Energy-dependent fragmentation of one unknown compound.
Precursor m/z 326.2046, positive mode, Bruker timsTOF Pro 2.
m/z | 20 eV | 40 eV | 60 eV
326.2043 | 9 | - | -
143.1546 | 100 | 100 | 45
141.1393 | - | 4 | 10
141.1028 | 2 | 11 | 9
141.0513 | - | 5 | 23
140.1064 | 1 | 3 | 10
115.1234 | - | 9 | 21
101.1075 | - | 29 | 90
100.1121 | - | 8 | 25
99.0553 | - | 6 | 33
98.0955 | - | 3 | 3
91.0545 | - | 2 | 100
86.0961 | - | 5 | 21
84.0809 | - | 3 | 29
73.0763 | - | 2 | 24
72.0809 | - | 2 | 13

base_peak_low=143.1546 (C8H19N2+); base_peak_high=91.0545 (C7H7+)
What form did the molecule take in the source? [M+H]+. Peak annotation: 143.1546 C8H19N2+, 141.1393 C8H17N2+, 141.1028 C7H13N2O+, 141.0513 C8H7F2+, 115.1234 C6H15N2+, 101.1075 C5H13N2+, 100.1121 C6H14N+, 99.0553 C4H7N2O+. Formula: C17H25F2N3O. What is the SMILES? CC(C)N1CCCN(C(=O)NC(c2ccccc2)C(F)F)CC1.
